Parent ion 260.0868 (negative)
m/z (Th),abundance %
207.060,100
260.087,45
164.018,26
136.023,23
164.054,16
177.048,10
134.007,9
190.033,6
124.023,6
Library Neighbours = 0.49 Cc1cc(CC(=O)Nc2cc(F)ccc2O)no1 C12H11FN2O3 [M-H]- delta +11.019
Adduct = [M-H]-
Formula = C13H15N3OS
Fragments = 207.060 C10H11N2OS-; 177.048 C9H9N2S-; 164.054 C9H10NS-; 164.018 C8H6NOS-; 136.023 C7H6NS-
Smiles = C(C(=O)NCCC#N)N1CCSc2ccccc21
Instrument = Bruker timsTOF Pro 2
Collision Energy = 20 eV
Ccs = 156.8
